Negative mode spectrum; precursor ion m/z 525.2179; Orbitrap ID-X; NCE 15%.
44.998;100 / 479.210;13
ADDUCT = [M+HCOO]-
CANDIDATE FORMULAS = C19H37F4N2O3PS (-0.3 ppm), C26H32N4O3S (+0.4 ppm), C23H39ClFO5P (-2.2 ppm); 120 CHNOPSFCl formulas within 5 ppm
FORMULA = C26H32N4O3S
GROUPS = amide, methoxy, benzene ring, piperidine, thiophene, pyrimidine
NAME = 1-{2-CYCLOBUTYL-5-METHYLTHIENO[3,4-D]PYRIMIDIN-4-YL}-N-[(3,5-DIMETHOXYPHENYL)METHYL]PIPERIDINE-4-CARBOXAMIDE
SMILES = c1c(CNC(=O)C2CCN(c3nc(C4CCC4)nc4csc(C)c34)CC2)cc(OC)cc1OC
